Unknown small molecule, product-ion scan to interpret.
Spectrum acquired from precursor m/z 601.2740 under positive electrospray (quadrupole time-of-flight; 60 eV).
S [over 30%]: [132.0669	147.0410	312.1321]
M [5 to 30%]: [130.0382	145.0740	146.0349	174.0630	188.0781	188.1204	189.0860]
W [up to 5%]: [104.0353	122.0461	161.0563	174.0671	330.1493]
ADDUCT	[2M+Na]+
FORMULA	C15H19N3O3
SMILES	COc1ccc(OC(C)CNC(=O)c2cc(C)n[nH]2)cc1
